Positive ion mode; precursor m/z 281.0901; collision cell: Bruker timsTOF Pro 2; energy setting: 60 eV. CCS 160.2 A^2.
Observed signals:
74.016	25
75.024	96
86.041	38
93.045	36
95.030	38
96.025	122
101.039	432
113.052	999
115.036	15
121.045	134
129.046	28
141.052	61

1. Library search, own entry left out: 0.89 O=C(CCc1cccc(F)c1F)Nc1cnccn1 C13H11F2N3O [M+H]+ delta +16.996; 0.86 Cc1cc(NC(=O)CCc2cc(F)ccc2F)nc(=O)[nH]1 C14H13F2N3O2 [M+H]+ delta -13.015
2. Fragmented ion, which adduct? [M+H]+
3. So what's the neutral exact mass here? 280.0823
4. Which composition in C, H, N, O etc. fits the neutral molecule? C14H11F3N2O
5. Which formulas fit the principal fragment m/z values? 95.030 C6H4F+
6. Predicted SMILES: c1ccc(F)c(C(C)C(=O)Nc2ccncc2F)c1F
